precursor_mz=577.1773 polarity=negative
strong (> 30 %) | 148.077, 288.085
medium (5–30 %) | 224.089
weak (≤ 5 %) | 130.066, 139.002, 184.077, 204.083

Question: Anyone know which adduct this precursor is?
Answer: [2M-H]-
Question: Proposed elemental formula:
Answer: C13H14F3NO3
Question: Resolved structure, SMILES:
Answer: Cc1ccc(C)cc1C(=O)NC(CC(=O)O)C(F)(F)F
Question: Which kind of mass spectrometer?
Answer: Bruker timsTOF Pro 2
Question: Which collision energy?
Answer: stepped 20/40/60 eV
Question: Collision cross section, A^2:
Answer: 213.2
